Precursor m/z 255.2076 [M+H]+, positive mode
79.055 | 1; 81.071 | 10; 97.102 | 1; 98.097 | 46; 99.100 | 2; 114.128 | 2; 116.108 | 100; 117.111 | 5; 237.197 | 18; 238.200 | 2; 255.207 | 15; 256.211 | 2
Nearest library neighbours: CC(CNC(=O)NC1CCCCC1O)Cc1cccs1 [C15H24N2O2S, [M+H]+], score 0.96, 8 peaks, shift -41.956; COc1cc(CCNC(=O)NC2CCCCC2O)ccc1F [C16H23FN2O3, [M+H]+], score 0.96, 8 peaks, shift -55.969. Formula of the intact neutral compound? C14H26N2O2. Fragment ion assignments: 237.197 C14H25N2O+, 116.108 C6H14NO+, 98.097 C6H12N+, 81.071 C6H9+. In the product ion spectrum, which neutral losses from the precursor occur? H2O (water) to 237.197. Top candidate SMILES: CC1CCC(NC(=O)NCC2CCCC2O)CC1. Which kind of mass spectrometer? Bruker timsTOF Pro 2. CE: 20 eV. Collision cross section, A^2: 166.5.
